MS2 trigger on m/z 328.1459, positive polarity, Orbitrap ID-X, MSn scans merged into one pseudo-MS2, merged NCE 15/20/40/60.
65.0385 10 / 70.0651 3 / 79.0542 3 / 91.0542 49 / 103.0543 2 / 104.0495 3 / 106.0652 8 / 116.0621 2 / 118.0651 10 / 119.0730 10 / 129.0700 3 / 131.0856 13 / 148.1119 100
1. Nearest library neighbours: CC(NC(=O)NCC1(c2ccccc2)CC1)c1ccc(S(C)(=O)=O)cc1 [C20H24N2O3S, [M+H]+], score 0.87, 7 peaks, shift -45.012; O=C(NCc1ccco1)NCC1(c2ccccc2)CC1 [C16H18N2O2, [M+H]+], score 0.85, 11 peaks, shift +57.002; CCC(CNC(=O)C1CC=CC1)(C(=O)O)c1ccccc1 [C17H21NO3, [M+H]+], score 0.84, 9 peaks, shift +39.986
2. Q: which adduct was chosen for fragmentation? [M+H]+
3. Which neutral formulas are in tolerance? C10H20ClF2N7O (+0.1 ppm), C12H26ClN3O3S (+0.9 ppm), C18H18FN3O2 (+1.0 ppm), C15H22ClF4N (+2.9 ppm), C10H22FN5O4S (+3.0 ppm); 22 CHNOPSFCl formulas within 5 ppm
4. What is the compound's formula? C18H18FN3O2
5. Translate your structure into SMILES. O=C(N)c1cc(NC(=O)NC2(Cc3ccccc3)CC2)ccc1F
